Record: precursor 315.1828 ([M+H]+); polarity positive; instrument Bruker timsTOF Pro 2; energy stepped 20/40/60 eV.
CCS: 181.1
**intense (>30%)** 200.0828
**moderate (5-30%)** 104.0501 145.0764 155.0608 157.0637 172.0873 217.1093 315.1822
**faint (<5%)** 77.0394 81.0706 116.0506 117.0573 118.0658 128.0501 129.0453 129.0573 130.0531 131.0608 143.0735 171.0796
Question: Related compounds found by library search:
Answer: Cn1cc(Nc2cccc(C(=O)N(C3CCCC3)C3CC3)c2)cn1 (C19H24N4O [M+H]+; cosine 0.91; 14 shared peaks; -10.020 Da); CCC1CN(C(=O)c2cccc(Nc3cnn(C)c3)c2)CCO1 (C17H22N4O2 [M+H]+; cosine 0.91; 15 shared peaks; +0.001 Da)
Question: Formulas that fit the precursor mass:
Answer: C17H22N4O2 (+4.0 ppm), C12H28FN2O4P (-4.9 ppm), C14H26ClF3N2 (+5.9 ppm); 26 CHNOPSFCl formulas within 10 ppm
Question: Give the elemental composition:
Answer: C17H22N4O2
Question: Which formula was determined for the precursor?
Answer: C17H23N4O2+
Question: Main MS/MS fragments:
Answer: 217.1093 C11H13N4O+; 200.0828 C11H10N3O+; 172.0873 C10H10N3+; 157.0637 C11H9O+; 155.0608 C10H7N2+; 145.0764 C9H9N2+; 128.0501 C9H6N+; 104.0501 C7H6N+
Question: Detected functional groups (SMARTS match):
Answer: amide; aniline nitrogen; benzene ring; pyrazole
Question: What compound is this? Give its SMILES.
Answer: CC1CC(NC(=O)c2cccc(Nc3cnn(C)c3)c2)CCO1
